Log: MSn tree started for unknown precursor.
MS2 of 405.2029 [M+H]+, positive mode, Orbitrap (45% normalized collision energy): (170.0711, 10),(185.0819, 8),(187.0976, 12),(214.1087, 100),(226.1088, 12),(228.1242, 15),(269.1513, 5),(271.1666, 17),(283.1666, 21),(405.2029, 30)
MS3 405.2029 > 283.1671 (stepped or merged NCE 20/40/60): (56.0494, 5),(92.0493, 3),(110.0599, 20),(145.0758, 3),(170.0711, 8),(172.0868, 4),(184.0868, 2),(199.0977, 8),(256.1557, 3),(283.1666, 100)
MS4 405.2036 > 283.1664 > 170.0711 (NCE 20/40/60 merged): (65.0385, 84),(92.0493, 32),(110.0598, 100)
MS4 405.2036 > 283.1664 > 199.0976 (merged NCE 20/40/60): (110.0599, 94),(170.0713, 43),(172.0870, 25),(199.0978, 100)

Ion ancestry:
C22H25N6O2+ -(C7H6O2)-> C15H19N6+ -(C5H11N3)-> C10H8N3+
C22H25N6O2+ -(C7H6O2)-> C15H19N6+ -(C4H8N2)-> C11H11N4+
Q: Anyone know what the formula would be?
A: C22H24N6O2
Q: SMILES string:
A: Cc1ccnc(Nc2ccc(N3CCN(C(=O)COc4ccccc4)CC3)nn2)c1
